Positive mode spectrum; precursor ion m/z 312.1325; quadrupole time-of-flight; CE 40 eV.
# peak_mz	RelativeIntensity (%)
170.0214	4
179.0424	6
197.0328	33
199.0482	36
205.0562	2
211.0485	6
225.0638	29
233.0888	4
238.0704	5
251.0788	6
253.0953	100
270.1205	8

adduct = [M+H]+
neutral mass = 311.1245
candidate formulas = C15H16F3N3O (+2.2 ppm), C12H18ClN7O (-2.9 ppm), C12H23ClFN3OS (+5.7 ppm), C10H19F2N5O2S (+7.9 ppm), C12H25NO4S2 (+8.8 ppm); 36 CHNOPSFCl formulas within 10 ppm
formula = C15H16F3N3O
smiles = c1cc(C#N)c(C(F)(F)F)cc1N1CCC(NC(C)=O)CC1
